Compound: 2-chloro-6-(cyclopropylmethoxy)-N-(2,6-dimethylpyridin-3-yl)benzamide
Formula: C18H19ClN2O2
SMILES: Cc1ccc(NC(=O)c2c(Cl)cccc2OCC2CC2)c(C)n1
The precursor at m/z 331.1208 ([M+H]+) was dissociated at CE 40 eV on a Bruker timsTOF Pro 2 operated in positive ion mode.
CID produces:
ProductMz    int (%)      ion
122.085      33           C7H10N2+
123.092      100          C7H11N2+
149.072      71           C8H9N2O+
213.103      27           C13H13N2O+
231.069      13           C13H12ClN2+
241.098      11           C14H13N2O2+
248.072      9            C16H10NO2+
259.063      10           C14H12ClN2O+
CCS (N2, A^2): 180.3
